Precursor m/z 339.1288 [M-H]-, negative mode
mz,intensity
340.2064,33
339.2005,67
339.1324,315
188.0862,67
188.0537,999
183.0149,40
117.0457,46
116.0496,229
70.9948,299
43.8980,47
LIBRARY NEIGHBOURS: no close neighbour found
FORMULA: C18H20N4OS
PRECURSOR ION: C18H19N4OS-
GROUPS: amide, benzene ring, pyrazole, thiazole
SMILES: Cc1nc(Cc2ccccc2)sc1C(=O)NCCc1ccnn1C
NAME: 2-benzyl-4-methyl-N-[2-(1-methyl-1H-pyrazol-5-yl)ethyl]-1,3-thiazole-5-carboxamide
INSTRUMENT: Bruker timsTOF Pro 2
COLLISION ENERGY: stepped 20/40/60 eV
CCS: 211.7
